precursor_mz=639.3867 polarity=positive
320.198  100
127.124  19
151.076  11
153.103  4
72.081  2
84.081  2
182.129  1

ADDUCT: [2M+H]+
FORMULA: C17H25N3O3
FRAGMENTS: 320.198 C17H26N3O3+; 151.076 C9H11O2+; 127.124 C7H15N2+
SMILES: COc1ccc(CNC(=O)N2CCN3CCC2CC3)c(OC)c1
NAME: N-[(2,4-dimethoxyphenyl)methyl]-1,4-diazabicyclo[3.2.2]nonane-4-carboxamide
INSTRUMENT: Bruker timsTOF Pro 2
COLLISION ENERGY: 40 eV
CCS: 253.8
